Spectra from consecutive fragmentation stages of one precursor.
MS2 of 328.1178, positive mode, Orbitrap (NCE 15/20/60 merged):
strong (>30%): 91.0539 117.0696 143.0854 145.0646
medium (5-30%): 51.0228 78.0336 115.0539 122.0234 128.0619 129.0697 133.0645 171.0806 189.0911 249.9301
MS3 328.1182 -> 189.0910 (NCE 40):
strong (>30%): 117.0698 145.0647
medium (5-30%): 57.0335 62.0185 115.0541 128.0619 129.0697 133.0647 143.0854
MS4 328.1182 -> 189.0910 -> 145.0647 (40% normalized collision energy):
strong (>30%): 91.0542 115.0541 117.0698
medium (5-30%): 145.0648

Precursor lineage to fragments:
C18H18NO5+ -(C6H5NO3)-> C12H13O2+ -(C2H4O)-> C10H9O+
{"adduct": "[M+H]+", "formula": "C18H17NO5", "name": "3BDO", "smiles": "O=C1OC(COc2ccccc2[N+](=O)[O-])CC1Cc1ccccc1"}
